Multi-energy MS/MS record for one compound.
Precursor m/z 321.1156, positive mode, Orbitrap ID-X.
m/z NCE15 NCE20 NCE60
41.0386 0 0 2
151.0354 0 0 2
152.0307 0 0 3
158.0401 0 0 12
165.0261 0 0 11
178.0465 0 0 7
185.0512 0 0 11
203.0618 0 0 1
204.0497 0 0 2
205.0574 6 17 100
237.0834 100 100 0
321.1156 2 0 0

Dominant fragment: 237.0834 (C12H11F2N2O+) at low energy, 205.0574 (C11H7F2N2+) at high energy.
Adduct: [M+H]+
Provide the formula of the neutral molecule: C15H14F2N4O2
Resolved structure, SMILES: Cc1nnc(C2CC(OC)CN2c2c(F)cc(C#N)cc2F)o1
